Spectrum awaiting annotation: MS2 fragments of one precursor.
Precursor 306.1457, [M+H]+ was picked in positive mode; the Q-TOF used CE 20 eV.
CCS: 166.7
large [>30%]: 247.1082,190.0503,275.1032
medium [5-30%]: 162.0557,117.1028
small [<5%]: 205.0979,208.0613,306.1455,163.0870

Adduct [M+H]+ -> M = 306.1457 - 1.0073 = 305.1384 Da
27 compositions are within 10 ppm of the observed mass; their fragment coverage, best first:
C15H19N3O4 +2.8 ppm, 100%
C10H20ClN7O2 +5.6 ppm, 95%
C9H20N7O3P +6.2 ppm, 95%
C13H21F2N3OS +3.6 ppm, 93%
Given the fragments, C15H19N3O4 is the most plausible formula (+2.8 ppm; RDBE 8).
Top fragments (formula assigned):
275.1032 C14H15N2O4+, loss of methylamine (CH5N)
247.1082 C13H15N2O3+, loss of C2H5NO
205.0979 C11H13N2O2+, loss of C4H7NO2
190.0503 C10H8NO3+, loss of C5H12N2O
162.0557 C9H8NO2+, loss of C6H12N2O2
117.1028 C5H13N2O+, loss of C10H7NO3
This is 2-{N-ethyl-2-[2-(furan-2-yl)-5-methyl-1,3-oxazol-4-yl]acetamido}-N-methylacetamide (C15H19N3O4): CCN(CC(=O)NC)C(=O)Cc1nc(-c2ccco2)oc1C
Positional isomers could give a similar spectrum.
